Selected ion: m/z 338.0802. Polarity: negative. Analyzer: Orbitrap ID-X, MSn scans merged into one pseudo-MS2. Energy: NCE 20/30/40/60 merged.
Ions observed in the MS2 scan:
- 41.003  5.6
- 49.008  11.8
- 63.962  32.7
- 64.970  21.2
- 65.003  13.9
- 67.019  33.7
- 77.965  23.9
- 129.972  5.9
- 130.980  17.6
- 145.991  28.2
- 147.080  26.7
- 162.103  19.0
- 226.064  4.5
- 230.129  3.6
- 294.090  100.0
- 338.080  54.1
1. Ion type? [M-H]-
2. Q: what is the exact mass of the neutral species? 339.0889
3. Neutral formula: C14H17N3O5S
4. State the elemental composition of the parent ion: C14H16N3O5S-
5. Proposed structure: Cn1cc(C(=O)O)c(C2CCCN(S(=O)(=O)c3ccoc3)C2)n1
